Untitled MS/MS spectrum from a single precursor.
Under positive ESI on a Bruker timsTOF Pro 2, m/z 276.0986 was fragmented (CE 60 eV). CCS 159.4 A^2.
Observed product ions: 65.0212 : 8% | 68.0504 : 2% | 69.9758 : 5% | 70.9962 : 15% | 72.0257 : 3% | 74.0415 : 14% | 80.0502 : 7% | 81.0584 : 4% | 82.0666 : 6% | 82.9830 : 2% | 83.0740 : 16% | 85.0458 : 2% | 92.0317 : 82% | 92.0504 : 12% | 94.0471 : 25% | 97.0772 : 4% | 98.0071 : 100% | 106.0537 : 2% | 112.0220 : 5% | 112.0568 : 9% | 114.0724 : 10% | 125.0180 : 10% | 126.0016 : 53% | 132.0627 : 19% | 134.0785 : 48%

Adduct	[M+H]+
Formula	C11H15F2N3OS
Smiles	n1sc(C)cc1C(=O)NC1CCN(CC(F)F)C1
